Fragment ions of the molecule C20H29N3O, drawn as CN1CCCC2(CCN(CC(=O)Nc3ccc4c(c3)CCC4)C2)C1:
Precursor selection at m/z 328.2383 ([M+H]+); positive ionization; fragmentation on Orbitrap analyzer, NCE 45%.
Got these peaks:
124.1120 : 1.00 = C8H14N+, 167.1544 : 0.46 = C10H19N2+, 58.0651 : 0.20 = C3H8N+, 122.0964 : 0.19 = C8H12N+, 146.0964 : 0.11 = C10H12N+, 110.0964 : 0.04 = C7H12N+, 94.0651 : 0.03 = C6H8N+, 140.1069 : 0.03 = C8H14NO+, 96.0807 : 0.03 = C6H10N+, 138.1277 : 0.03 = C9H16N+, 136.1121 : 0.03 = C9H14N+
